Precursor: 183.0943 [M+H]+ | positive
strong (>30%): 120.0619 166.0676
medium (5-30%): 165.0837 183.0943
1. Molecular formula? C6H12F2N2O2
2. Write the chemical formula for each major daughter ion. 166.0676 C6H10F2NO2+, 165.0837 C6H11F2N2O+, 120.0619 C5H8F2N+
3. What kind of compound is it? Organic acids and derivatives > Carboxylic acids and derivatives > Amino acids, peptides, and analogues
4. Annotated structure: NCCCC(N)(C(=O)O)C(F)F
5. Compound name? Eflornithine
6. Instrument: Orbitrap ID-X
7. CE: 15% (normalized)
